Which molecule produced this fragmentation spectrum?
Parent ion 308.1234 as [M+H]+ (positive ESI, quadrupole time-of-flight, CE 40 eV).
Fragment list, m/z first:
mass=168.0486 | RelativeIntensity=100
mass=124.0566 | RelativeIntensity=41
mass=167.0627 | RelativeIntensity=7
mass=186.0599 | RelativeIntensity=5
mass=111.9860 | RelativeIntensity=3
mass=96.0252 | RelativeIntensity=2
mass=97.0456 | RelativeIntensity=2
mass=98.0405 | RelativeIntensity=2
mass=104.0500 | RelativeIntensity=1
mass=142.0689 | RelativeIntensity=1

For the [M+H]+ case the neutral comes to 308.1234 - 1.0073 = 307.1161 Da.
Of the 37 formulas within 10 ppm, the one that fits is C15H18FN3OS (+2.2 ppm, RDBE 8).
Here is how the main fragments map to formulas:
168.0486 C8H10NOS+, loss of C7H9FN2
167.0627 C8H11N2S+, loss of C7H8FNO
124.0566 C7H7FN+, loss of C8H12N2OS
111.9860 C4H2NOS+, loss of C11H17FN2
Identified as CC(C)(C)c1nc(C(=O)NC(C)c2cncc(F)c2)cs1 (molecular formula C15H18FN3OS).
